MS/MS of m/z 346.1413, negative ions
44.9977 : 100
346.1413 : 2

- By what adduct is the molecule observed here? [M+HCOO]-
- Formula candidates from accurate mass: C9H25ClN5O2P (-1.1 ppm), C16H19N3O3 (+1.5 ppm), C10H25Cl2N5O (-1.7 ppm), C14H21F2N3S (+2.2 ppm), C8H23N5O5S (+3.7 ppm); 16 CHNOPSFCl formulas within 5 ppm
- So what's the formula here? C16H19N3O3
- Contained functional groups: urea; pyridine; furan
- Any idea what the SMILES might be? O=C(NCc1cccnc1-c1ccco1)NC1CCOCC1
- Instrument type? Orbitrap ID-X
- Energy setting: stepped or merged NCE 15/20/60
